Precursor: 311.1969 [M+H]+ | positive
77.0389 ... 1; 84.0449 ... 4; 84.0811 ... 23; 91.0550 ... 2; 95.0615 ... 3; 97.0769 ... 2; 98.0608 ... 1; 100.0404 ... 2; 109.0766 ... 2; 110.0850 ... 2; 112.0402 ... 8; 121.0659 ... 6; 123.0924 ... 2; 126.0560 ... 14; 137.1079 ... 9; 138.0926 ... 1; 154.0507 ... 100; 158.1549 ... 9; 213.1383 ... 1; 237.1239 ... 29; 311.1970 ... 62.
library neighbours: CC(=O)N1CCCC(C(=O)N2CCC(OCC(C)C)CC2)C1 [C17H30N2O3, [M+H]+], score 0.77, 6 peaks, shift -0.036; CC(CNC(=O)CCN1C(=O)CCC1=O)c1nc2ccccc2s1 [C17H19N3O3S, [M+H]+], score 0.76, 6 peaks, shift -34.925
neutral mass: 310.1893
formula: C16H26N2O4
smiles: CC(C)COC1CCN(C(=O)CCN2C(=O)CCC2=O)CC1
instrument: Bruker timsTOF Pro 2
collision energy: 20/40/60 eV combined
ccs: 179.3
